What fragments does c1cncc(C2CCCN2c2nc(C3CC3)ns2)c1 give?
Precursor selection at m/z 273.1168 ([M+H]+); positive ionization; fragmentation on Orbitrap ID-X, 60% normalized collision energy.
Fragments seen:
big peaks (over 30%) at m/z 80.0491 [C5H6N+] 100.0211 115.0538 [C9H7+] 117.0568 [C8H7N+] 130.0647 [C9H8N+] 132.0803 [C9H10N+] 157.0105 174.1023.
mid-size peaks (5 to 30%) at m/z 68.0491 [C4H6N+] 95.0600 106.0647 [C7H8N+] 118.0647 [C8H8N+] 147.0913 [C9H11N2+] 157.0755 194.0743 [C9H12N3S+].
